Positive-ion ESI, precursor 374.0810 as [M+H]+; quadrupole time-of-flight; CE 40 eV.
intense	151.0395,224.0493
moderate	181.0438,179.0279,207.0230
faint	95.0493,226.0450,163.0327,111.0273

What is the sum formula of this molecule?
C17H15N3O5S
The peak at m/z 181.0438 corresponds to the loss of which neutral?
C9H7NO4
Output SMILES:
COc1ccc(C(=O)Nc2nc(-c3cc(C(N)=O)oc3C)cs2)c(O)c1
Name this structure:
4-[2-(2-hydroxy-4-methoxybenzamido)-1,3-thiazol-4-yl]-5-methylfuran-2-carboxamide
